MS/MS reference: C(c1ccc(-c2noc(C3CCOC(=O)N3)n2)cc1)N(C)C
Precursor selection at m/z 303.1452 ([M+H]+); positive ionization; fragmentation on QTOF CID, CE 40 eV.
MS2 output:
strong (>30%): 116.0504 [C8H6N+] 132.0452 159.0559 [C9H7N2O+] 258.0882 [C13H12N3O3+]
medium (5-30%): 100.0403 [C4H6NO2+] 186.0669 [C10H8N3O+] 230.0568 [C11H8N3O3+]
weak (<5%): 131.0615 [C8H7N2+] 184.1003 [C12H12N2+]
Collision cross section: 185.8
